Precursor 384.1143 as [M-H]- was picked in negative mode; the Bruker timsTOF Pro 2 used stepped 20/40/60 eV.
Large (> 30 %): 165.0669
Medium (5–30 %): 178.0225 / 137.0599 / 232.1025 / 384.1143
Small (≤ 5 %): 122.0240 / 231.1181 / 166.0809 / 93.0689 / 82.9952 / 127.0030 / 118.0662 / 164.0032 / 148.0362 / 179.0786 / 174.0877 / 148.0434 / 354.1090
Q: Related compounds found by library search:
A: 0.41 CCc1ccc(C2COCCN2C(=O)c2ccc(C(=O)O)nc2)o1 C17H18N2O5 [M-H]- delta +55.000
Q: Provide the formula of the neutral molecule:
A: C18H19N5O3S
Q: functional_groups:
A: amide; morpholine; thiophene; alkyne
Q: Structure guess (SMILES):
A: C#CCCC1(CCC(=O)N2CCOCC2c2nc(-c3cccs3)no2)N=N1
